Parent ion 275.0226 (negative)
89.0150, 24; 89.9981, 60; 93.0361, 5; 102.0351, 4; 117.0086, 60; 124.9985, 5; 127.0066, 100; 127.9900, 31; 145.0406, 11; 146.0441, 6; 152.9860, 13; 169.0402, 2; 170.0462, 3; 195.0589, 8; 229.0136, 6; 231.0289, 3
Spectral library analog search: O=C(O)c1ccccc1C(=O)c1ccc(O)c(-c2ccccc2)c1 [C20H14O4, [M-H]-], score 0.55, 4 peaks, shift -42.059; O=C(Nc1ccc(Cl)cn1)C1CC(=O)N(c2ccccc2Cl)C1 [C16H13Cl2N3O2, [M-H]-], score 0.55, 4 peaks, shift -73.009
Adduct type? [M-H]-
Which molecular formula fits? C13H9ClN2O3
Which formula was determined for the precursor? C13H8ClN2O3-
Fragmentation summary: 152.9860 C6H2ClN2O-; 127.0066 C5H4ClN2-; 117.0086 C6HN2O-; 93.0361 C6H5O-; 89.0150 C5HN2-
What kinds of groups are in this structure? carboxylic acid; amide; benzene ring; pyridine; aryl chloride
Translate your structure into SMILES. O=C(O)c1ccccc1C(=O)Nc1ccc(Cl)cn1
Common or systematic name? 2-[(5-chloropyridin-2-yl)carbamoyl]benzoic acid
Which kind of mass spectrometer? Bruker timsTOF Pro 2
Energy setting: 60 eV
Collision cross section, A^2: 158.3
